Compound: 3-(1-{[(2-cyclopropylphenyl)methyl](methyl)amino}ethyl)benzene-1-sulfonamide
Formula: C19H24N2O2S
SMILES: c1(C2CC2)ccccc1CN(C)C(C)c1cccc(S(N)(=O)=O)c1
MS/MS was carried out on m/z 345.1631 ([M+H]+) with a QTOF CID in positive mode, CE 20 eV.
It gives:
strong (>30%): 131.0860
medium (5-30%): 345.1636 162.1279 184.0431
weak (<5%): 160.1124 91.0545 213.0700
Ion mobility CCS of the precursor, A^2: 179.4
